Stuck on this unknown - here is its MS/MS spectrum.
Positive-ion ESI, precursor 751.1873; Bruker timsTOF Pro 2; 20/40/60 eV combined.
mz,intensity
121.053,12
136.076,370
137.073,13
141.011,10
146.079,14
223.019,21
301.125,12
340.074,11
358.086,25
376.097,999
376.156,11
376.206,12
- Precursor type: [2M+H]+
- Give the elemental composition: C17H17N3O5S
- Substructure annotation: carboxylic acid, amide, lactam, methoxy, benzene ring, thiazole
- Molecular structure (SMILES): COc1ccccc1N1CC(C(=O)NCc2nc(C(=O)O)cs2)CC1=O
